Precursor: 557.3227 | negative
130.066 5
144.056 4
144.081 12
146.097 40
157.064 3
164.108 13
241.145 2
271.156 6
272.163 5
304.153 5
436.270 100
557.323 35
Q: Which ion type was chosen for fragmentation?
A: [M-H]-
Q: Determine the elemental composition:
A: C32H42N6O3
Q: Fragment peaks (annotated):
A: 436.270 C25H34N5O2-, 271.156 C15H19N4O-, 164.108 C10H14NO-, 146.097 C10H12N-, 144.081 C10H10N-, 130.066 C9H8N-
Q: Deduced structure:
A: Cc1ccc(CCCO)c(NCc2ccc3nc(NCCCN4CCOCC4)n(Cc4nc(C)ccc4O)c3c2)c1
Q: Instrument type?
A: Orbitrap ID-X
Q: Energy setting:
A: merged NCE 20/30/60
